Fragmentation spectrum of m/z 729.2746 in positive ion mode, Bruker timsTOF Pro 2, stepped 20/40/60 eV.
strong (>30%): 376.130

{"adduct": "[2M+Na]+", "neutral_mass": "353.1409", "formula": "C16H23N3O4S"}
